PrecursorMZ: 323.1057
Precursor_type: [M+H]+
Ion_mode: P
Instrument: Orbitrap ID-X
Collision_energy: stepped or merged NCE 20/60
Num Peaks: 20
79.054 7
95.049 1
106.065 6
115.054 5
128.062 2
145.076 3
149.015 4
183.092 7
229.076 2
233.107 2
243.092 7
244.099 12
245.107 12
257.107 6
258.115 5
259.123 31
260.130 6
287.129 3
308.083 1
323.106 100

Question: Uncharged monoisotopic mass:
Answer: 322.0985
Question: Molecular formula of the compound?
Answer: C18H15ClN4
Question: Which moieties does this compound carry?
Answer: aniline nitrogen; benzene ring; aryl chloride
Question: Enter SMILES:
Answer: Cc1cc2c(cc1Cl)Nc1cc(-c3ccccc3)nnc1N2C
Question: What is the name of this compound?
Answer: 7-chloro-8,10-dimethyl-3-phenyl-5,10-dihydropyridazino[3,4-b]quinoxaline
